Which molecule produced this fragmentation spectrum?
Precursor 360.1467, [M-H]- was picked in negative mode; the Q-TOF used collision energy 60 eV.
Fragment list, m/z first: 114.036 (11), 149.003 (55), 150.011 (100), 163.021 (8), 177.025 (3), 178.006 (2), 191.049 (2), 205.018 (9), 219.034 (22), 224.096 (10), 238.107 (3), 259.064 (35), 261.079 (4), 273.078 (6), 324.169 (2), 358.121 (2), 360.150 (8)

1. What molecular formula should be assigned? C19H24ClN3O2
2. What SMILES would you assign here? c12ccc(Cl)cc1[nH]c(C(=O)N1CCCC(CN3CCOCC3)C1)c2
3. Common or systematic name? 6-chloro-2-[(3R)-3-[(morpholin-4-yl)methyl]piperidine-1-carbonyl]-1H-indole
